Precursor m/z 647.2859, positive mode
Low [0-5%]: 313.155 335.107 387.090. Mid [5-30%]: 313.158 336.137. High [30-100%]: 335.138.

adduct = [2M+Na]+
formula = C18H20N2O3
rdbe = 10
instrument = Bruker timsTOF Pro 2
collision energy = 20 eV
ccs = 254.3
